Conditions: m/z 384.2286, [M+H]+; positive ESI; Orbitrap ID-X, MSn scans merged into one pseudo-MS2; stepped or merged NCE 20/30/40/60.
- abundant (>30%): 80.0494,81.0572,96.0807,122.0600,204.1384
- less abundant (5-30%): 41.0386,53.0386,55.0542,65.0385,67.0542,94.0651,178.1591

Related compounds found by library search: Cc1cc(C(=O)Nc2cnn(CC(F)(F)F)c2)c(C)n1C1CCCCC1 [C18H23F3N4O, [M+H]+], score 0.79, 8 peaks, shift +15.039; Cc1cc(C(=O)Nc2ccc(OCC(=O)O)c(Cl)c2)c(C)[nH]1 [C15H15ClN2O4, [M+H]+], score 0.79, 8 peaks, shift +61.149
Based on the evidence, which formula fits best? C22H29N3O3
Predicted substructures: amide; methoxy; benzene ring
Compound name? 1-cyclohexyl-N-(4-acetamido-3-methoxyphenyl)-2,5-dimethyl-1H-pyrrole-3-carboxamide
Proposed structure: c1c(C(=O)Nc2ccc(NC(C)=O)c(OC)c2)c(C)n(C2CCCCC2)c1C
